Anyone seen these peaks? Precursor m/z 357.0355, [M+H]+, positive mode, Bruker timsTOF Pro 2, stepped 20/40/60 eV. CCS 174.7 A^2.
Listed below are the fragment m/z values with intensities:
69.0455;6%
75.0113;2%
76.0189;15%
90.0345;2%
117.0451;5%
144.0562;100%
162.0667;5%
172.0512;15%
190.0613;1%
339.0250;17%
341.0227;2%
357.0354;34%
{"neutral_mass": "356.0273", "formula": "C16H13BrN4O", "precursor_ion": "C16H14BrN4O+", "fragments": "339.0250 C16H12BrN4+, 172.0512 C9H6N3O+, 144.0562 C8H6N3+", "smiles": "Cc1ccc(NC(=O)c2cc(-n3cccn3)ccn2)c(Br)c1"}
